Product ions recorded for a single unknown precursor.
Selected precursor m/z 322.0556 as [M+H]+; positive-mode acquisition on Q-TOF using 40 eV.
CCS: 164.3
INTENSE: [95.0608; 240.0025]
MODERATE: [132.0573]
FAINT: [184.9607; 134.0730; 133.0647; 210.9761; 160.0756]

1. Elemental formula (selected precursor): C14H17BrN3O+
2. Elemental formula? C14H16BrN3O
3. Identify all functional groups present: tertiary amine; benzene ring; imidazole; aryl bromide
4. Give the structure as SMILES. Cn1ccnc1CN1CCOc2ccc(Br)cc2C1
